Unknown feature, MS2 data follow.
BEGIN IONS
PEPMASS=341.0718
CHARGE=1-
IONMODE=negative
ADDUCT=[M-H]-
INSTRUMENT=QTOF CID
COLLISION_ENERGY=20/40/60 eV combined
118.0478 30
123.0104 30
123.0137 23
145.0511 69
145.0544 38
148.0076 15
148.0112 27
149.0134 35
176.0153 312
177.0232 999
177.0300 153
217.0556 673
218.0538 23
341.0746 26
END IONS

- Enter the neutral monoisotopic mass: 342.0787
- PRECURSOR_FORMULA: C16H13N4O3S-
- Give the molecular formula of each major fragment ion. 217.0556 C10H9N4S-, 177.0232 C7H5N4S-, 145.0511 C7H5N4-
- Annotate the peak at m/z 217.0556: C10H9N4S-
- Identify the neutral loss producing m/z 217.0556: C6H4O3
- Identify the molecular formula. C16H14N4O3S
- Total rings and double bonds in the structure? 12
- Groups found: thioether; pyridine
- Output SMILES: C=CCn1c(SCc2cc(=O)c(O)co2)nnc1-c1ccncc1
